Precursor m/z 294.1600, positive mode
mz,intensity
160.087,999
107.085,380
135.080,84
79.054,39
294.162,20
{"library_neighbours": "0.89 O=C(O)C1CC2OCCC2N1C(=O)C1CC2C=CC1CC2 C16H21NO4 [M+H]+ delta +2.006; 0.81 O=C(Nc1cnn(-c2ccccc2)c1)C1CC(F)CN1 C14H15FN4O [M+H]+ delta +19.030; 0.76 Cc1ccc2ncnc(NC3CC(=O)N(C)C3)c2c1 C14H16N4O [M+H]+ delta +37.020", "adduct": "[M+H]+", "candidate_formulas": "C10H20F5N3O (+0.2 ppm), C18H19N3O (-0.3 ppm), C8H17F2N9O (+1.1 ppm), C10H23N5O3S (+1.9 ppm), C15H20FN3O2 (-4.2 ppm); 8 CHNOPSFCl formulas within 5 ppm", "formula": "C18H19N3O", "fragments": "160.087 C9H10N3+; 135.080 C9H11O+; 107.085 C8H11+; 79.054 C6H7+", "rdbe": "11", "smiles": "O=C(Nc1[nH]ncc1-c1ccccc1)C1CC2C=CC1CC2", "instrument": "Orbitrap ID-X", "collision_energy": "NCE 20"}
